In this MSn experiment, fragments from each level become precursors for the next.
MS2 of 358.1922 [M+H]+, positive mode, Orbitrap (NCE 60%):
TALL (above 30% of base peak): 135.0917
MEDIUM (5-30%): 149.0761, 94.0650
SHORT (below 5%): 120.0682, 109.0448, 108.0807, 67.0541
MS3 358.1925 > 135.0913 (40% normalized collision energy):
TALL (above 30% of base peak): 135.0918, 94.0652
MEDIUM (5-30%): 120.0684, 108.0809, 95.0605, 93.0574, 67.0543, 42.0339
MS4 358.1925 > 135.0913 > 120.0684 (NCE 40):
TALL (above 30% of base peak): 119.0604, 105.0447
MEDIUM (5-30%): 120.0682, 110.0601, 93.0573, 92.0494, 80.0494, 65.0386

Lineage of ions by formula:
C20H25FN3O2+ -(C12H14FNO2)-> C8H11N2+ -(CH3)-> C7H8N2+
Formula:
C20H24FN3O2
Structure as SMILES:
Cn1cc2c(n1)CCCC2NC(=O)C1(c2cccc(F)c2)CCOCC1
